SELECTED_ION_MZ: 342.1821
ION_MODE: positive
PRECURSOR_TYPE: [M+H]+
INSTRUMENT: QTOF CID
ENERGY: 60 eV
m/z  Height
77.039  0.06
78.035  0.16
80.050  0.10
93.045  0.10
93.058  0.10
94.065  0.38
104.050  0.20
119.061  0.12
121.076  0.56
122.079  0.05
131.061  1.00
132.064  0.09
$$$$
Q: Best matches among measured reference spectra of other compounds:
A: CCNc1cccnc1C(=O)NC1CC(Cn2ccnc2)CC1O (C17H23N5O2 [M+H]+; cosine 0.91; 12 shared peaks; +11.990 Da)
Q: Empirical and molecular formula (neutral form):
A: C19H23N3O3
Q: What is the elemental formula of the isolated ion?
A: C19H24N3O3+
Q: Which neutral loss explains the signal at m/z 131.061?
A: C11H17NO3
Q: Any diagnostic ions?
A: 77.039 = phenyl
Q: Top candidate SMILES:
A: CCNc1cccnc1C(=O)N1CCOC(c2cccc(OC)c2)C1
